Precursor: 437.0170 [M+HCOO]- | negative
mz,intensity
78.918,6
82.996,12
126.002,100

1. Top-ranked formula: C17H17BrN2O2S
2. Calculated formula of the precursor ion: C18H18BrN2O4S-
3. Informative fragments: 78.918 = bromide
4. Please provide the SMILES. NC(=O)c1csc(C(=O)NC(c2ccc(Br)cc2)C2CCC2)c1
5. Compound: N2-[(4-bromophenyl)(cyclobutyl)methyl]thiophene-2,4-dicarboxamide
6. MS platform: Bruker timsTOF Pro 2
7. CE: 60 eV
8. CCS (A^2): 196.2
